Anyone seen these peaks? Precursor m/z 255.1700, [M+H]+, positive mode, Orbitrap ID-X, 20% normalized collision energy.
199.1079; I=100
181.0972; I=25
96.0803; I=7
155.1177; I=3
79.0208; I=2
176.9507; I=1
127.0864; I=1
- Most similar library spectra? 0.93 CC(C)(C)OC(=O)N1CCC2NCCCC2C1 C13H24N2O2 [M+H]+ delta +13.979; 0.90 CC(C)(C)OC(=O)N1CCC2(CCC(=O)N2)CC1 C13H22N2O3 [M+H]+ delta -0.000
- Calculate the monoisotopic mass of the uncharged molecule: 254.1630
- Anyone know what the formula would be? C13H22N2O3
- Peak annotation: 199.1079 C9H15N2O3+, 181.0972 C9H13N2O2+, 155.1177 C8H15N2O+, 96.0803 C6H10N+
- Proposed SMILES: CC(C)(C)OC(=O)N1CCCC2(CCC(=O)N2)C1
